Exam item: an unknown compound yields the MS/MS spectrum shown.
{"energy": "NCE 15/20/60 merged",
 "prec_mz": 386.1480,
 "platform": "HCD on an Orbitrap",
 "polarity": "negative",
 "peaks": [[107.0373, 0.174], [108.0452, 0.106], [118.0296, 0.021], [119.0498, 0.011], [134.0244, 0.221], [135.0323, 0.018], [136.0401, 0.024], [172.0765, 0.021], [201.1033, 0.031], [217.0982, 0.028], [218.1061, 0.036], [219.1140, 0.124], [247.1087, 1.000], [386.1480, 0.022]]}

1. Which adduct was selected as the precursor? [M-H]-
2. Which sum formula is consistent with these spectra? C18H21N5O5
3. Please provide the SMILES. Cc1noc(CNC(=O)N2CCC(C(=O)Nc3ccc4c(c3)OCO4)CC2)n1
